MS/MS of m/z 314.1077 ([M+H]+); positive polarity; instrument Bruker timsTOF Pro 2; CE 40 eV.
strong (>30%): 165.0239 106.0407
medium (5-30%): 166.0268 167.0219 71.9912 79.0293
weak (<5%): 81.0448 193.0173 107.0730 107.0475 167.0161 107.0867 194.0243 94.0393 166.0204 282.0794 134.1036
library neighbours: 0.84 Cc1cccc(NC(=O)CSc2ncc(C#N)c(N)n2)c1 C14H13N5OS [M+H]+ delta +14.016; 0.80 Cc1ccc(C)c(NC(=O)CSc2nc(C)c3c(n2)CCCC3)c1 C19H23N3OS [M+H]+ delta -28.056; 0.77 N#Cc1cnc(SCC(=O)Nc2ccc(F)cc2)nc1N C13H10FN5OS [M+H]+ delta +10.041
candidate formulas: C15H15N5OS (+2.2 ppm), C11H20FNO6S (+2.8 ppm), C12H21F2NO2S2 (+7.2 ppm), C11H21ClFN3O2S (-7.3 ppm); 47 CHNOPSFCl formulas within 10 ppm
formula: C15H15N5OS
fragments: 165.0239 C6H5N4S+; 106.0407 C5H4N3+; 79.0293 C4H3N2+; 71.9912 C2H2NS+
groups: amide, nitrile, thioether, benzene ring, pyrimidine
smiles: c1(SCC(=O)Nc2ccc(C)c(C)c2)ncc(C#N)c(N)n1
